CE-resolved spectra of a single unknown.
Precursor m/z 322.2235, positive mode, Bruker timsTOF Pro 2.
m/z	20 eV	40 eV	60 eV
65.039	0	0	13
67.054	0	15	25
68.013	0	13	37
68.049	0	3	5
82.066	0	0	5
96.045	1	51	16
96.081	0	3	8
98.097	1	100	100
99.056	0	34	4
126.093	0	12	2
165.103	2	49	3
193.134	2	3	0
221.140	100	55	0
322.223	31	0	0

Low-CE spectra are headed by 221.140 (C11H17N4O+); high-CE spectra are headed by 98.097 (C6H12N+).
1. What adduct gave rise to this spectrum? [M+H]+
2. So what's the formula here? C16H27N5O2
3. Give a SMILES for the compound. CCn1nncc1C(=O)N(C)C1CCCC1N1CCC(OC)C1
